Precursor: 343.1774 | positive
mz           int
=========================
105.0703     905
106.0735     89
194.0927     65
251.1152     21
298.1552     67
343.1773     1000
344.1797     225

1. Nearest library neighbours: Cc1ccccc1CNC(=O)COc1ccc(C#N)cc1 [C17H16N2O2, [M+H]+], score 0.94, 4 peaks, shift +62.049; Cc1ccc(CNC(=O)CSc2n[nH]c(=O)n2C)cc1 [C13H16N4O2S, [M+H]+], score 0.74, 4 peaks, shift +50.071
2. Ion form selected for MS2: [M+H]+
3. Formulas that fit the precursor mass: C10H24ClFN8O2 (+1.9 ppm), C18H22N4O3 (+2.7 ppm), C14H27FO8 (+3.3 ppm), C15H24ClFN6 (-9.9 ppm), C16H21F3N4O (+9.9 ppm); 47 CHNOPSFCl formulas within 10 ppm
4. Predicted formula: C18H22N4O3
5. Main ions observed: 298.1552 C17H20N3O2+, 194.0927 C9H12N3O2+, 105.0703 C8H9+
6. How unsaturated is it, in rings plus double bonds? 10
7. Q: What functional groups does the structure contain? amide; benzene ring; pyrazole
8. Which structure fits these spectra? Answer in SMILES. N(C(=O)C(=O)NCc1ccccc1C)c1cnn(CC2CCCO2)c1
9. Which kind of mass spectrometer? Bruker timsTOF Pro 2
10. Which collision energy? 20 eV
11. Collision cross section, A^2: 196.2
